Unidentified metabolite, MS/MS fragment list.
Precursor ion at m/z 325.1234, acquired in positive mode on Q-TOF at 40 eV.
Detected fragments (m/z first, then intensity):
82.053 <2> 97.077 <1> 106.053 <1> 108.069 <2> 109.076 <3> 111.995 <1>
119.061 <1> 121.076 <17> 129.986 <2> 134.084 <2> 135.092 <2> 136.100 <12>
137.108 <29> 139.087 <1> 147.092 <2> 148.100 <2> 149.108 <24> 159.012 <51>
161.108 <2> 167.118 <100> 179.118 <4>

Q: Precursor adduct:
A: [M+H]+
Q: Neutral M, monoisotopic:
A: 324.1153
Q: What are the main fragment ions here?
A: 179.118 C10H15N2O+, 167.118 C9H15N2O+, 159.012 C6H5ClFN2+, 149.108 C9H13N2+, 137.108 C8H13N2+, 136.100 C8H12N2+, 121.076 C7H9N2+
Q: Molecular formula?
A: C15H18ClFN4O
Q: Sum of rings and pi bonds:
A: 8
Q: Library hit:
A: 5-chloro-N-{[(2R,3S)-2-(1-ethyl-1H-imidazol-2-yl)oxolan-3-yl]methyl}-3-fluoropyridin-2-amine
Q: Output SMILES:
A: CCn1ccnc1C1OCCC1CNc1ncc(Cl)cc1F
